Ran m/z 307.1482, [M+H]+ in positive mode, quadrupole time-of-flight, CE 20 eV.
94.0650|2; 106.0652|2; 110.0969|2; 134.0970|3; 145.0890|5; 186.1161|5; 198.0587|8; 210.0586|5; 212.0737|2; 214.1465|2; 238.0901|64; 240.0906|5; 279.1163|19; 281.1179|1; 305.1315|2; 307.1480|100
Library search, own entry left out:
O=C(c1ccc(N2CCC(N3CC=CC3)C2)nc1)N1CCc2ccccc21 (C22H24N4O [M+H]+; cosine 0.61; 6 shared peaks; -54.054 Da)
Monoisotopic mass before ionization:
306.1402
Formulas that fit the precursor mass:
C16H22N2O2S (+2.4 ppm), C15H24ClFO3 (+3.7 ppm), C13H20F2N2O4 (+5.9 ppm), C11H22F4N2OS (+6.6 ppm); 32 CHNOPSFCl formulas within 10 ppm
Candidate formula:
C16H22N2O2S
Any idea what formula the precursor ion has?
C16H23N2O2S+
Hydrogen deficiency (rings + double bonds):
7
Structural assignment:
c1cc(S(=O)(=O)CC)ccc1N1CCC(N2CC=CC2)C1
